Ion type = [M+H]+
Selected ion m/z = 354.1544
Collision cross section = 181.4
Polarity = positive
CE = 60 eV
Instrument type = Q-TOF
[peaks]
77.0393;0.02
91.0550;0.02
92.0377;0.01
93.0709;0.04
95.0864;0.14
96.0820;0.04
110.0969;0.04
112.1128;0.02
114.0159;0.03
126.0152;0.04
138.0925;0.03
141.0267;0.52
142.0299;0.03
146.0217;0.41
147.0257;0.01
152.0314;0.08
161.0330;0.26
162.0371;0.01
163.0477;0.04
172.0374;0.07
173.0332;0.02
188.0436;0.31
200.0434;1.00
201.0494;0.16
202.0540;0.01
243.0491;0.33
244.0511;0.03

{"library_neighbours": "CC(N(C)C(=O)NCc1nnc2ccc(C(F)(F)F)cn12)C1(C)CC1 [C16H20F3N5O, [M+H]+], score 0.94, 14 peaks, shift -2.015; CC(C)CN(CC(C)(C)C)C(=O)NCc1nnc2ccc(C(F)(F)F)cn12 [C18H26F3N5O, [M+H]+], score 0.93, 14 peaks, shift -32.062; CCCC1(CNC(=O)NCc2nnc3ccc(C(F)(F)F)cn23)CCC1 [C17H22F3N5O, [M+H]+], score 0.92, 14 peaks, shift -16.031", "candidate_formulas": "C13H28ClN5S2 (-1.0 ppm), C16H18F3N5O (+2.2 ppm), C18H24FNO3S (+2.9 ppm), C15H29Cl2N3S (+3.4 ppm), C9H23F3N5O4P (+8.9 ppm); 54 CHNOPSFCl formulas within 10 ppm", "formula": "C16H18F3N5O", "precursor_ion": "C16H19F3N5O+", "smiles": "O=C(NCc1nnc2ccc(C(F)(F)F)cn12)N1CCCC2(CC2)C1"}
